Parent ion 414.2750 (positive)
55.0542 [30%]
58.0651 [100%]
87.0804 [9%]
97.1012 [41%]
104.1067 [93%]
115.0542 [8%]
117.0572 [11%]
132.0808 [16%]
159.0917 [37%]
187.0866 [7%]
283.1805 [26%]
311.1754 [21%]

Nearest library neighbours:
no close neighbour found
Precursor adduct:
[M+H]+
Formula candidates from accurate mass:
C24H35N3O3 (-0.3 ppm), C18H36N7O2P (+2.2 ppm), C21H42ClF2NS (-4.2 ppm), C14H36FN9O2S (-4.7 ppm), C23H40ClNO3 (-4.7 ppm); 23 CHNOPSFCl formulas within 5 ppm
Best-fit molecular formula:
C24H35N3O3
Precursor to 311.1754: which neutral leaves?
C5H13NO
Diagnostic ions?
159.0917 = tryptophan immonium
Structural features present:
amide; benzene ring; indole
Inferred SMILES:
N(C(=O)C1CCC(C)CC1)C(Cc1c[nH]c2ccccc12)C(=O)NCCCOCC
Best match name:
N-(3-ETHOXYPROPYL)-3-(1H-INDOL-3-YL)-2-[(4-METHYLCYCLOHEXYL)FORMAMIDO]PROPANAMIDE
Instrument:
Orbitrap ID-X, MSn scans merged into one pseudo-MS2
CE:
NCE 15/20/40/60 merged
